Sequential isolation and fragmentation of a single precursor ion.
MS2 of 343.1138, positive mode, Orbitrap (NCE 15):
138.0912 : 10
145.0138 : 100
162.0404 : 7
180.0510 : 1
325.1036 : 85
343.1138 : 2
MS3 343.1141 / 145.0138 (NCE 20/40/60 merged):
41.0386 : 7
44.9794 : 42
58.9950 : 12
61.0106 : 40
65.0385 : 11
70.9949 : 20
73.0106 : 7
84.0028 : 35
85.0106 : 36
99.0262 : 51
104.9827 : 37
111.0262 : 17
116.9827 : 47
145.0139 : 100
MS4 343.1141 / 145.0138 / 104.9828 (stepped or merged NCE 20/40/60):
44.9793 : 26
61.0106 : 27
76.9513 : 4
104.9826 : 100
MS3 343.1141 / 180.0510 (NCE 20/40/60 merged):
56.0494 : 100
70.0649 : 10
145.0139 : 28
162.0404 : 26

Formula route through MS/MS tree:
C15H23N2O3S2+, minus C9H14N2O3 gives C6H9S2+, minus C3H4 gives C3H5S2+
C15H23N2O3S2+, minus C9H9NO2 gives C6H14NOS2+
ADDUCT	[M+H]+
FORMULA	C15H22N2O3S2
SMILES	CCOc1ccccc1NC(=O)NCC1(O)CSCCSC1
